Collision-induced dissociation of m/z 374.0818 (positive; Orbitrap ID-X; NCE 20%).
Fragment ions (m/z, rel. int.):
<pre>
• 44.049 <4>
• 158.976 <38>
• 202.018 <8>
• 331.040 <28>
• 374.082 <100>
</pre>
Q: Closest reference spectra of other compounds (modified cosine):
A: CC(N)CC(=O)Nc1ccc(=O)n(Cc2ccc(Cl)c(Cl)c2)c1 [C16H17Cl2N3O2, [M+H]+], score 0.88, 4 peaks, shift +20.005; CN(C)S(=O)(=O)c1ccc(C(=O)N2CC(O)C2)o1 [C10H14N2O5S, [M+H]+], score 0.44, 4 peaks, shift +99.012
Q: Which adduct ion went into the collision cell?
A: [M+H]+
Q: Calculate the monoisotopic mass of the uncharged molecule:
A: 373.0749
Q: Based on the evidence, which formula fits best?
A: C19H17Cl2N3O
Q: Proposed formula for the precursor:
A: C19H18Cl2N3O+
Q: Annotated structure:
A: CN1CC(c2nc3ccccc3n2Cc2ccc(Cl)c(Cl)c2)CC1=O
